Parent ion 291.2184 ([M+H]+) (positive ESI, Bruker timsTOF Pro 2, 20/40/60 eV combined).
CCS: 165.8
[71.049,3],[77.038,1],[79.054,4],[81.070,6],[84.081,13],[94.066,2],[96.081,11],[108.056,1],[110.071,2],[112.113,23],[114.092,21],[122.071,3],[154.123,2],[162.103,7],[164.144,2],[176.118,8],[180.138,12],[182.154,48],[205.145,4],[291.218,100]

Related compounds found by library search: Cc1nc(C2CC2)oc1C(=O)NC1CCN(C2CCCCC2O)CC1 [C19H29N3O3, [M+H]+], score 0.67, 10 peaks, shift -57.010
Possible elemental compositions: C16H26N4O (+1.6 ppm), C15H31ClN2O (-4.7 ppm), C9H23FN10 (+6.9 ppm); 7 CHNOPSFCl formulas within 10 ppm
What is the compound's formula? C16H26N4O
Precursor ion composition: C16H27N4O+
Assign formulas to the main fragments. 182.154 C11H20NO+; 180.138 C11H18NO+; 114.092 C6H12NO+; 112.113 C7H14N+; 84.081 C5H10N+
What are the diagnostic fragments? 84.081 = tetrahydropyridinium (piperidine type)
Connectivity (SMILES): CN(c1cccnn1)C1CCN(CCC2(O)CCC2)CC1
